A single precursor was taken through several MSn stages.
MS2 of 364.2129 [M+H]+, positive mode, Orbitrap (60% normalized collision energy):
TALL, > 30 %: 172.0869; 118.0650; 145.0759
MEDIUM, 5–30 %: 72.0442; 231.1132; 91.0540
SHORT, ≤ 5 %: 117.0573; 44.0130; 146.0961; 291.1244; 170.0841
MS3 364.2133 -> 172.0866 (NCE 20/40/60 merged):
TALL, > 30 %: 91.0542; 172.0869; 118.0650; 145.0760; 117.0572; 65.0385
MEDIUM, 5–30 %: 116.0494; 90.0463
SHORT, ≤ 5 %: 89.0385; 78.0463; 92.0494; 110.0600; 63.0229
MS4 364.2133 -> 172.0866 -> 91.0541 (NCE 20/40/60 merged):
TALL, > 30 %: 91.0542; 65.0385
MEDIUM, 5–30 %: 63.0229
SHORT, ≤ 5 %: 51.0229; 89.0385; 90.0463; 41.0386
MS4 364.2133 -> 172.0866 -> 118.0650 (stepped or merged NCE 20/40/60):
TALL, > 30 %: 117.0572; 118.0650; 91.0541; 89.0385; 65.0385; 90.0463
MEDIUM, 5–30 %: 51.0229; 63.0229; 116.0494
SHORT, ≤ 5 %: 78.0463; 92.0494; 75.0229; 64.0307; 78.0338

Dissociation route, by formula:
C21H26N5O+ -(C11H16N2O)-> C10H10N3+ -(C3H3N3)-> C7H7+
C21H26N5O+ -(C11H16N2O)-> C10H10N3+ -(C2H2N2)-> C8H8N+
Formula: C21H25N5O
Name: N,N-diethyl-4-({[3-methyl-4-(1H-1,2,4-triazol-1-yl)phenyl]methyl}amino)benzamide
Smiles: CCN(CC)C(=O)c1ccc(NCc2ccc(-n3cncn3)c(C)c2)cc1
